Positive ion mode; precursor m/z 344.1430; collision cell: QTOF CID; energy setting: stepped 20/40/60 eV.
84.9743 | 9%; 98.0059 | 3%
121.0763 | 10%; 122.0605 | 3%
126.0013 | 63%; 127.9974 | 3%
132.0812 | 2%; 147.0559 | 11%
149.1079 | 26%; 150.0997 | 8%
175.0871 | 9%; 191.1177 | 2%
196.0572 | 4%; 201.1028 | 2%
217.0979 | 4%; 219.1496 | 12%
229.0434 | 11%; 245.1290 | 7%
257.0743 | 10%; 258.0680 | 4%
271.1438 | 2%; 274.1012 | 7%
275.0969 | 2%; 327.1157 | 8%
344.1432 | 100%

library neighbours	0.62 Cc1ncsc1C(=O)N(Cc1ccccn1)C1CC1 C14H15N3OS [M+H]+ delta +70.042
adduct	[M+H]+
candidate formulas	C18H21N3O2S (+0.8 ppm), C9H22ClN7O5 (-4.0 ppm), C12H26ClN3O4S (+7.2 ppm); 59 CHNOPSFCl formulas within 10 ppm
formula	C18H21N3O2S
smiles	Cc1nscc1C(=O)N1CCCc2c(NC(=O)C(C)C)cccc21
